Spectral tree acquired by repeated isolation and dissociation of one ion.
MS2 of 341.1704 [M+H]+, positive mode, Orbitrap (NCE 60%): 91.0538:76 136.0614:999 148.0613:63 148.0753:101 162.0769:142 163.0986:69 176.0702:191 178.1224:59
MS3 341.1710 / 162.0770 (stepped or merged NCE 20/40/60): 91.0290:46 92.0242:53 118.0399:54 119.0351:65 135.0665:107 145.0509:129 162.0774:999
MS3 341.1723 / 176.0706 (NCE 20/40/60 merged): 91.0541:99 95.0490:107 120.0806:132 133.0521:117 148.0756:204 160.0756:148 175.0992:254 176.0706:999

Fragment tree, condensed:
C17H21N6O2+, minus C10H13NO2 gives C7H8N5+
C17H21N6O2+, minus C7H11N5 gives C10H10NO2+
FORMULA: C17H20N6O2
SMILES: COc1c(C)ccc(NC(=O)C(C)n2cnc3c(N)ncnc32)c1C
